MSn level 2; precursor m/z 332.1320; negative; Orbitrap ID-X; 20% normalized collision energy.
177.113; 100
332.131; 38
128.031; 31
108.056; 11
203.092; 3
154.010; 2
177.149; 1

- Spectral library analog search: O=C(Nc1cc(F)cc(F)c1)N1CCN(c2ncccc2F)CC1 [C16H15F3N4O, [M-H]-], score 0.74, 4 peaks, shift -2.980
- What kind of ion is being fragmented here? [M-H]-
- neutral_monoisotopic_mass: 333.1401
- Formulas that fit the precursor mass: C8H21F2N7O3S (-0.6 ppm), C15H21F2NO5 (+1.5 ppm), C16H17F2N5O (-2.5 ppm); 24 CHNOPSFCl formulas within 5 ppm
- What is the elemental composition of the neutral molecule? C16H17F2N5O
- Which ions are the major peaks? 177.113 C9H13N4-; 128.031 C6H4F2N-; 108.056 C5H6N3-
- Canonical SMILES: Cc1ccc(N2CCN(C(=O)Nc3cc(F)cc(F)c3)CC2)nn1
